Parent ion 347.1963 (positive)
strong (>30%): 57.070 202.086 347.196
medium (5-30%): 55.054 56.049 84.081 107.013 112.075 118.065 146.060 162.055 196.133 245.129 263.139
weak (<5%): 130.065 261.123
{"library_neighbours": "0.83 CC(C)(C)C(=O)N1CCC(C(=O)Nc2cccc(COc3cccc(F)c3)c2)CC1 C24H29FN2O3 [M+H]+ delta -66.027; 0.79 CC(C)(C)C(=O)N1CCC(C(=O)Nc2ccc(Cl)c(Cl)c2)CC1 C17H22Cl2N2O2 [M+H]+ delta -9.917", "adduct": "[M+H]+", "candidate_formulas": "C17H28F2N2OS (-0.1 ppm), C19H26N2O4 (-0.7 ppm), C13H27N6O3P (+2.3 ppm); 22 CHNOPSFCl formulas within 5 ppm", "formula": "C19H26N2O4", "smiles": "c12cc(NC(=O)C3CCN(C(=O)C(C)(C)C)CC3)ccc1OCCO2", "instrument": "Orbitrap ID-X, MSn scans merged into one pseudo-MS2", "collision_energy": "NCE 20/30/40/60 merged"}
